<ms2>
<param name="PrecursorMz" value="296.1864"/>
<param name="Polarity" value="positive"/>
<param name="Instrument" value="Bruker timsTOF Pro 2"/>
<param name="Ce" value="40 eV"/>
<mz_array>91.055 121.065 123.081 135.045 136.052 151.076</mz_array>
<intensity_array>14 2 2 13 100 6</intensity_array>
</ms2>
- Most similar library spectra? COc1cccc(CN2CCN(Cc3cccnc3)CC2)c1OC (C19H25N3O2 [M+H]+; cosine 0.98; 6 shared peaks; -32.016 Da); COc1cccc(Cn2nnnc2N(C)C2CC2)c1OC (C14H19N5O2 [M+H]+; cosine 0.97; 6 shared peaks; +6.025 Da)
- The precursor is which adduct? [M+H]+
- Monoisotopic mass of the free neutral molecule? 295.1784
- Formulas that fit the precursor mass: C9H25N7O2S (+0.3 ppm), C16H25NO4 (+2.6 ppm), C17H26FNS (+7.2 ppm); 14 CHNOPSFCl formulas within 10 ppm
- Elemental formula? C16H25NO4
- Product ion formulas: 151.076 C9H11O2+; 136.052 C8H8O2+; 135.045 C8H7O2+; 91.055 C7H7+
- Annotated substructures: methoxy, tertiary amine, benzene ring, pyrrolidine
- Structure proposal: COc1c(CN2CC(OC)CC2COC)cccc1OC
